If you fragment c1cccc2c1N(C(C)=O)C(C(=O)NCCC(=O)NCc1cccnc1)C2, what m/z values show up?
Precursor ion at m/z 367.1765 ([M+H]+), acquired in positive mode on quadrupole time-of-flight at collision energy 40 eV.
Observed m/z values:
+++ > 30 %: 118.066 [C8H8N+]
++ 5–30 %: 109.077 [C6H9N2+],160.076 [C10H10NO+],180.114 [C9H14N3O+]
+ ≤ 5 %: 92.051 [C6H6N+],163.087 [C9H11N2O+],187.087 [C11H11N2O+],241.098 [C14H13N2O2+]
